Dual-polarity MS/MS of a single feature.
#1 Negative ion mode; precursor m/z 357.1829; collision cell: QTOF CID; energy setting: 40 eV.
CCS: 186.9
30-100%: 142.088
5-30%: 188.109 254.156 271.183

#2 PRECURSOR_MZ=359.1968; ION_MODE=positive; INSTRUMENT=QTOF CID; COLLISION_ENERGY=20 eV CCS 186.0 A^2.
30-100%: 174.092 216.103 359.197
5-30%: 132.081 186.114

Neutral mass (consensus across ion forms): 358.1902 from 357.1829 as [M-H]-, 358.1895 from 359.1968 as [M+H]+
formula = C20H26N2O4
fragments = from the [M+H]+ precursor, 216.103 C13H14NO2+, 186.114 C9H16NO3+, 174.092 C11H12NO+, 132.081 C9H10N+
smiles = CC(=O)N1CCc2ccccc2C1CC(=O)N1CC(C(=O)O)CC1(C)C
